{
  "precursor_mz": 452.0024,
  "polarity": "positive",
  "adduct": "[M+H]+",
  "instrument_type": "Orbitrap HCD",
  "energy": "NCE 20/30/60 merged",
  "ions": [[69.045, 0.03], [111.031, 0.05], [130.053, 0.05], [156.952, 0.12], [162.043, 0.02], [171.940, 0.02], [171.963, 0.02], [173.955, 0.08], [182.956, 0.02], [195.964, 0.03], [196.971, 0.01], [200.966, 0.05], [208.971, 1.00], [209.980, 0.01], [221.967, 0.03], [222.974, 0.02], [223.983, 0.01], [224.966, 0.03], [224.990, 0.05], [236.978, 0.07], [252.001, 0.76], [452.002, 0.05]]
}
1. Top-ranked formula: C16H14BrN5O4S
2. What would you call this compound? PIK-75
3. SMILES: O=S(=O)(c1cc([N+](=O)[O-])ccc1C)N(C)N=Cc1cnc2ccc(Br)cn12
